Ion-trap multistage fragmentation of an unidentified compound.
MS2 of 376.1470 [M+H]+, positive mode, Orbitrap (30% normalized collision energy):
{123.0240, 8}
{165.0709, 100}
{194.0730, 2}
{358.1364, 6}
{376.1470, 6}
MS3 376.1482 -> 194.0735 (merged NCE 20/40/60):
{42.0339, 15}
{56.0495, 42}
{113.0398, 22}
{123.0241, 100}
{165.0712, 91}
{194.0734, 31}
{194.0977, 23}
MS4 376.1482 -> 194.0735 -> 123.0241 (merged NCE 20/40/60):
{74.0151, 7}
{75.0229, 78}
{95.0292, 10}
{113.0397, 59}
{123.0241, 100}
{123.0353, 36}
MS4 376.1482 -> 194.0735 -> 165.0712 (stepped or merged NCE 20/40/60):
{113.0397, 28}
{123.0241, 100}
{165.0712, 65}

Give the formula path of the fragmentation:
C21H24ClFNO2+ -(C10H11FO2)-> C11H13ClN+
1. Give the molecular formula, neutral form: C21H23ClFNO2
2. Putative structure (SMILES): C1CC(O)(c2ccc(Cl)cc2)CCN1CCCC(=O)c1ccc(F)cc1
3. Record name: haloperidol
